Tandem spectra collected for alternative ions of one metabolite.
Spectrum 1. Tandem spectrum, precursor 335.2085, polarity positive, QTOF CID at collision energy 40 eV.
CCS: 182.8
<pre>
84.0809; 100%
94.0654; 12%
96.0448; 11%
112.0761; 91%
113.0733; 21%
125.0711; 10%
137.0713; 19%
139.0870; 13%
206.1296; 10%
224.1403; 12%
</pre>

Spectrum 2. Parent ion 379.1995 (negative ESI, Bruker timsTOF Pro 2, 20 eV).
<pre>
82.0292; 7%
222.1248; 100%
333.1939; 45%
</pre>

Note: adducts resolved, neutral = 334.2012 from 335.2085 as [M+H]+, 334.2013 from 379.1995 as [M+HCOO]-.
Deduce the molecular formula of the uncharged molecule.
C17H26N4O3
Peak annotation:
from the [M+HCOO]- precursor, 333.1939 C17H25N4O3-, 222.1248 C11H16N3O2-, 82.0292 C4H4NO-
Resolved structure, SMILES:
N(C(=O)N1CCCC(C(=O)NCc2cc(C)on2)C1)C1CCCC1
Name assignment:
N1-cyclopentyl-N3-[(5-methyl-1,2-oxazol-3-yl)methyl]piperidine-1,3-dicarboxamide
